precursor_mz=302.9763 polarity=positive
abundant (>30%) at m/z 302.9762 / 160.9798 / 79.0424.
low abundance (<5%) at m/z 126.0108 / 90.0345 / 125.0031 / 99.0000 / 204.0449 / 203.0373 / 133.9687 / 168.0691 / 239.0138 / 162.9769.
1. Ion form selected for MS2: [M+H]+
2. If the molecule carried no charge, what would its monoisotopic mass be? 301.9684
3. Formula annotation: C11H8Cl2N2O2S
4. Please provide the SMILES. O=S(=O)(Nc1cccc(Cl)c1Cl)c1cccnc1
5. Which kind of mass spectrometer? Bruker timsTOF Pro 2
6. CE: 20/40/60 eV combined
7. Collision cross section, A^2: 160.1
